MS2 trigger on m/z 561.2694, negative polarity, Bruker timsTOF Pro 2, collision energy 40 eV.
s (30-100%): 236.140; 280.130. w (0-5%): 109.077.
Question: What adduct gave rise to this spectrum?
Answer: [2M-H]-
Question: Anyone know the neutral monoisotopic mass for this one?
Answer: 281.1376
Question: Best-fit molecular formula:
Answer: C13H19N3O4
Question: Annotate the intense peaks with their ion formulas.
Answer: 280.130 C13H18N3O4-, 236.140 C12H18N3O2-, 109.077 C6H9N2-
Question: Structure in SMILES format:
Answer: CCn1nc(C)cc1C(=O)N1CCOCC1CC(=O)O
